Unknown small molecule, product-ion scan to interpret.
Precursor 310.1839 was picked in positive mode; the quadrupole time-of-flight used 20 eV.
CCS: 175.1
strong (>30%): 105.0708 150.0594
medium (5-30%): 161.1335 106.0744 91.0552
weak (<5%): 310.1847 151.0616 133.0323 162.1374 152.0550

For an [M+H]+ ion, the uncharged species has mass 310.1839 - 1.0073 = 309.1766 Da.
The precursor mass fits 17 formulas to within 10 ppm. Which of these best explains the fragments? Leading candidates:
C15H21F2N5 +0.4 ppm, 89%
C17H27NO2S +1.2 ppm, 91%
C12H22F3N5O -3.3 ppm, 31%
C17H24FNO3 +8.4 ppm, 69%
C13H23N7S +9.9 ppm, 70%
In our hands C17H27NO2S and C15H21F2N5 covered the product ions equally; we went with C17H27NO2S (+1.2 ppm, RDBE 5).
Diagnostic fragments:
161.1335 C12H17+, loss of C5H11NO2S
150.0594 C5H12NO2S+, loss of C12H16
105.0708 C8H9+, loss of C9H19NO2S
91.0552 C7H7+, loss of C10H21NO2S; benzyl/tropylium
Substructure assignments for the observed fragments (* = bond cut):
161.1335 *C(CC(C)(C)C)c1ccccc1
150.0594 *NCC1CCS(=O)(=O)C1
105.0708 *CC(*)c1ccccc1
91.0552 *C(*)c1ccccc1
The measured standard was 3-{[(3,3-dimethyl-1-phenylbutyl)amino]methyl}-1lambda6-thiolane-1,1-dione (C17H27NO2S), SMILES CC(C)(C)CC(NCC1CCS(=O)(=O)C1)c1ccccc1.
